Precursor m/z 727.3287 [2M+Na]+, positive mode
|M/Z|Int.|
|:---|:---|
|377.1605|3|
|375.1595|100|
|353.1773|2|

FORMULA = C20H21FN4O
INSTRUMENT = Bruker timsTOF Pro 2
COLLISION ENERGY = 40 eV
CCS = 266.1
